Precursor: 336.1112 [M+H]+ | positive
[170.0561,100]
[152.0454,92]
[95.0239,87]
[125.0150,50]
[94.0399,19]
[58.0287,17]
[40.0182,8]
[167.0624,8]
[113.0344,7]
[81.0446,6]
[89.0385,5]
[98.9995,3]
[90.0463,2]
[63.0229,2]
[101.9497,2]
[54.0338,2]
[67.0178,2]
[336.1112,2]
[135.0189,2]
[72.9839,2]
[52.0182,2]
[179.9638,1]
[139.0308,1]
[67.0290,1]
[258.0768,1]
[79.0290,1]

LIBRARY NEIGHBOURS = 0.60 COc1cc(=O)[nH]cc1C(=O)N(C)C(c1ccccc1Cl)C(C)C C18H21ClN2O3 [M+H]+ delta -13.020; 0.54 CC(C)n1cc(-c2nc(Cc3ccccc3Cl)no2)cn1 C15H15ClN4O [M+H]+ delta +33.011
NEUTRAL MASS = 335.1037
CANDIDATE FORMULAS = C11H15F2N5O5 (-0.6 ppm), C16H18ClN3O3 (+0.8 ppm), C11H19Cl2N7O (+3.3 ppm); 34 CHNOPSFCl formulas within 5 ppm
FORMULA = C16H18ClN3O3
GROUPS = carboxylic acid; amide; benzene ring; pyrazole; aryl chloride
SMILES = CC(C)(Cc1ccccc1Cl)NC(=O)Cn1ccc(C(=O)O)n1
INSTRUMENT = Orbitrap ID-X, MSn scans merged into one pseudo-MS2
COLLISION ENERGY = merged NCE 15/20/40/60
